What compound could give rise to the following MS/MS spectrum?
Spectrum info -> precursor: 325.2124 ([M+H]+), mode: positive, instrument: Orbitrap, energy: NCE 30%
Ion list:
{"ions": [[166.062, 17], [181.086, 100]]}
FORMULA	C17H28N2O4
SMILES	C(NCCCN1CCOCC1)c1ccc(OC)c(OC)c1OC
